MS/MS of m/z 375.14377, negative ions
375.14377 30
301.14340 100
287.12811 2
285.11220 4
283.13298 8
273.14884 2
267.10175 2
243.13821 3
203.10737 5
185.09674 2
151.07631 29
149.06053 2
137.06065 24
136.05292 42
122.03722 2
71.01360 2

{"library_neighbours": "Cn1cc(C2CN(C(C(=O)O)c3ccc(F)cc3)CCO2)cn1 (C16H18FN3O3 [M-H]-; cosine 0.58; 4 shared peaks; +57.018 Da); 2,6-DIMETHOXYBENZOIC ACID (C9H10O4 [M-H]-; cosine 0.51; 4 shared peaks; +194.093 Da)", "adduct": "[M-H]-", "candidate_formulas": "C12H27F2N4O3PS (+0.2 ppm), C21H23ClF2N2 (-2.0 ppm), C14H29ClO9 (+2.8 ppm), C20H24O7 (-3.1 ppm); 53 CHNOPSFCl formulas within 5 ppm", "formula": "C20H24O7", "rdbe": "9", "class": "Lipids and lipid-like molecules > Prenol lipids > Terpene lactones", "groups": "lactone, ketone, alcohol", "smiles": "C=C1C(O)C2(O)OCC34C(CC5C(C)=CC(=O)C(O)C5(C)C23)OC(=O)CC14", "name": "Ailanthone", "main_family": "Simaroubaceae", "instrument": "Orbitrap ID-X, MSn scans merged into one pseudo-MS2", "collision_energy": "stepped or merged NCE 20/30/40/60"}
